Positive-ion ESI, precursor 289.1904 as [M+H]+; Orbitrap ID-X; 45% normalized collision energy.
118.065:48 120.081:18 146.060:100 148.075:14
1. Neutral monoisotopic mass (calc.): 288.1838
2. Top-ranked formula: C17H24N2O2
3. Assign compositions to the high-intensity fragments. 148.075 C9H10NO+; 146.060 C9H8NO+; 120.081 C8H10N+; 118.065 C8H8N+
4. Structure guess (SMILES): CCCC1(CO)CCN(C(=O)c2cccnc2C2CC2)C1
